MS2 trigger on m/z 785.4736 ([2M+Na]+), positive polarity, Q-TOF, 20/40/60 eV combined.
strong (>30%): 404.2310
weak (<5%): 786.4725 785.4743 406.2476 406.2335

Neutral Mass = 381.2416
Formula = C23H31N3O2
Precursor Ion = C46H62N6NaO4+
